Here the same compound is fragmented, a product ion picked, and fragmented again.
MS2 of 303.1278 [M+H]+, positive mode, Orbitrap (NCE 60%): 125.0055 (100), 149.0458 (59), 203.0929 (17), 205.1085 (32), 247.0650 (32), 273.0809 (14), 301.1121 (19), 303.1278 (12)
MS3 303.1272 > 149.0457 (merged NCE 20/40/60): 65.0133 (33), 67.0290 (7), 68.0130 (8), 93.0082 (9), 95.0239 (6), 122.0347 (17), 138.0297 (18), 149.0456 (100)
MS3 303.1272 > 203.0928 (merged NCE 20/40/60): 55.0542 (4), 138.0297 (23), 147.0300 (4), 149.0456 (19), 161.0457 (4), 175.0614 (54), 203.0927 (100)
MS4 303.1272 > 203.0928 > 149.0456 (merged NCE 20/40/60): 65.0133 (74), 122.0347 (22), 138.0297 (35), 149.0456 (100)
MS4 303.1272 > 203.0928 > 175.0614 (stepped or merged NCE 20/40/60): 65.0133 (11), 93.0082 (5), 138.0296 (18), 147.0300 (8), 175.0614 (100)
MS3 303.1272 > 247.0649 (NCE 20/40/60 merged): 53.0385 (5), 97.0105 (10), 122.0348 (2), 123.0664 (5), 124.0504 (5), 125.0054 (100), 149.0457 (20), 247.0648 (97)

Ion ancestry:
C15H19N4OS+ -(C9H14S)-> C6H5N4O+
C15H19N4OS+ -(C5H8S)-> C10H11N4O+ -(C4H6)-> C6H5N4O+
C15H19N4OS+ -(C5H8S)-> C10H11N4O+ -(C2H4)-> C8H7N4O+
C15H19N4OS+ -(C4H8)-> C11H11N4OS+
Q: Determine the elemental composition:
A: C15H18N4OS
Q: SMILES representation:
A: Cc1ccsc1C(=O)Nc1cnc(N2CCCCC2)nc1
Q: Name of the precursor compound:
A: 3-METHYL-N-[2-(PIPERIDIN-1-YL)PYRIMIDIN-5-YL]THIOPHENE-2-CARBOXAMIDE
